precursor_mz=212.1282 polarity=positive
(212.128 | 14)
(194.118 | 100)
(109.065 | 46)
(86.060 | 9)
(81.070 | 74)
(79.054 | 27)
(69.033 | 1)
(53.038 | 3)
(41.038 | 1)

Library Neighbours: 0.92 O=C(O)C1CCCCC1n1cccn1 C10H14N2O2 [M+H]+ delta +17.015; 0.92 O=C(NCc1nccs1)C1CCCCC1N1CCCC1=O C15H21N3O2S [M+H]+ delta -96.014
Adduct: [M+H]+
Formula: C11H17NO3
Neutral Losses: H2O (water) to 194.118
Smiles: O=C(O)C1CCCCC1N1CCCC1=O
Instrument: Orbitrap ID-X
Collision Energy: merged NCE 15/20/60
